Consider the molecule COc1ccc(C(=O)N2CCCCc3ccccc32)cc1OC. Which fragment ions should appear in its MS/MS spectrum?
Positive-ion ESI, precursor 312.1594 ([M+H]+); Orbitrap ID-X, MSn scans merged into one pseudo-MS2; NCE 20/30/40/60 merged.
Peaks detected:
51.0229 (29, C4H3+), 66.0463 (13), 75.0228 (8, C6H3+), 77.0385 (35, C6H5+), 79.0540 (7, C6H7+), 91.0542 (9, C7H7+), 94.0412 (8, C6H6O+), 95.0490 (22, C6H7O+), 104.0494 (28, C7H6N+), 118.0650 (14, C8H8N+), 128.0493 (22, C9H6N+), 131.0728 (7, C9H9N+), 132.0443 (100, C8H6NO+), 146.0599 (47, C9H8NO+), 146.0963 (25, C10H12N+), 155.0699 (9), 165.0545 (50, C9H9O3+), 174.0913 (45, C11H12NO+), 312.1596 (88, C19H22NO3+)
